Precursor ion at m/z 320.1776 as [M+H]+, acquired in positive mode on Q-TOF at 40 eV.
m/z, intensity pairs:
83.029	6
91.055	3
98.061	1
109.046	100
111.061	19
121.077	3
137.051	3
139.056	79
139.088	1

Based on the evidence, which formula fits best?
C17H22FN3O2
What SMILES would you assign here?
COc1ccc(F)cc1CN1CCOC(Cn2cc(C)cn2)C1
